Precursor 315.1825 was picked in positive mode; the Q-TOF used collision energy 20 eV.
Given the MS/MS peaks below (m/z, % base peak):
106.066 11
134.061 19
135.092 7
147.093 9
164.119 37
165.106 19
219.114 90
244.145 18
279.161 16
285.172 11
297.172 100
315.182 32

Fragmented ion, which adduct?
[M+H]+
MolecularFormula:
C17H22N4O2
Which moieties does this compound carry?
amide, pyridine, pyrazole
Identify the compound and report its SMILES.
Cn1cc(C2OCCC2NC(=O)c2cc(C)c(C)cn2)c(C)n1
